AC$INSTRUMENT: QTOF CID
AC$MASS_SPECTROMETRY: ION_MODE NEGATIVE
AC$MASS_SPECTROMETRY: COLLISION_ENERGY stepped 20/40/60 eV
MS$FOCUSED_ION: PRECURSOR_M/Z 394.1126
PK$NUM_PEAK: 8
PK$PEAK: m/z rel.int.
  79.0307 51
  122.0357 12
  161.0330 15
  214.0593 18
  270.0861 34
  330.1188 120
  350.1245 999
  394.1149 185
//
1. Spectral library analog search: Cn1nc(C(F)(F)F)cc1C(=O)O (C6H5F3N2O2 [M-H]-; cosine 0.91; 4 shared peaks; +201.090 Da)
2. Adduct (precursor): [M-H]-
3. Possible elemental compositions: C17H16F3N5O3 (-1.6 ppm), C18H14F5N5 (+7.4 ppm), C22H18FNO5 (+7.5 ppm), C12H23ClN7O4P (-9.8 ppm); 142 CHNOPSFCl formulas within 10 ppm
4. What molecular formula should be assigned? C17H16F3N5O3
5. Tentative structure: c1(N2CCC(NC(=O)c3cnc(C(=O)O)cn3)CC2)ccc(C(F)(F)F)cn1
